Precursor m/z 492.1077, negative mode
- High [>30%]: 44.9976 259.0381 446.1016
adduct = [M+HCOO]-
formula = C23H18ClN5O3
fragments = 446.1016 C23H17ClN5O3-
groups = amide, benzene ring, furan, pyrazole, pyrimidine, aryl chloride
smiles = O=C(NCCn1ncc2c(=O)n(Cc3cccc(Cl)c3)cnc21)c1cc2ccccc2o1
instrument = Orbitrap ID-X
collision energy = 15% (normalized)
